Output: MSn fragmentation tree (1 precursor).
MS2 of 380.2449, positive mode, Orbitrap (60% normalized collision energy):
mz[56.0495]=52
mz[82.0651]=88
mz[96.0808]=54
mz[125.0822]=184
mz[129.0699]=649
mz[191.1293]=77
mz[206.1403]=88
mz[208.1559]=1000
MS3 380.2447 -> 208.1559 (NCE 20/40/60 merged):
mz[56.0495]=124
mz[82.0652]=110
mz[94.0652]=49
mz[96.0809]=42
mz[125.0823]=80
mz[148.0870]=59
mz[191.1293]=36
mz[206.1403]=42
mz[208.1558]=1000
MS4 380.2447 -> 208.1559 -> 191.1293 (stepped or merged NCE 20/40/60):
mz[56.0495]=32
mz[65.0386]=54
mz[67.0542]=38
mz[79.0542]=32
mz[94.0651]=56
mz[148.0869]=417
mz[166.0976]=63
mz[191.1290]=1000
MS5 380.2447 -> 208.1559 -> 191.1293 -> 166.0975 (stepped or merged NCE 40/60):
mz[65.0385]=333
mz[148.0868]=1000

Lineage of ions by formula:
C22H30N5O+ -(C12H12O)-> C10H18N5+ -(H3N)-> C10H15N4+
Question: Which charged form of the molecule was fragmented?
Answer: [M+H]+
Question: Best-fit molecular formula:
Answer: C22H29N5O
Question: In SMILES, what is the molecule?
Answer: O=C(CC1CCc2ccccc2C1)N1CCC(c2nnc3n2CCNC3)CC1
